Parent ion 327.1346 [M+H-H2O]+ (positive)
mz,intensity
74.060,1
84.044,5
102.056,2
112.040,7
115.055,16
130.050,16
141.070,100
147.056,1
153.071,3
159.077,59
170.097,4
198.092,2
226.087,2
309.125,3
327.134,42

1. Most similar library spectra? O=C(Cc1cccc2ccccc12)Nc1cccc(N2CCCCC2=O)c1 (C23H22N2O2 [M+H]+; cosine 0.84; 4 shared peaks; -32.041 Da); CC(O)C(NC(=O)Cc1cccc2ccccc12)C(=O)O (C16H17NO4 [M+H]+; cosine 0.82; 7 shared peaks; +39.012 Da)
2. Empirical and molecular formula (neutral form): C18H20N2O5
3. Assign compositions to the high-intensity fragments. 159.077 C6H11N2O3+; 141.070 C11H9+; 130.050 C5H8NO3+
4. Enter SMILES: CC(O)(CNC(=O)CNC(=O)Cc1cccc2ccccc12)C(=O)O
5. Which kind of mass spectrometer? Bruker timsTOF Pro 2
6. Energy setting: 20/40/60 eV combined
7. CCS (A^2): 173.7
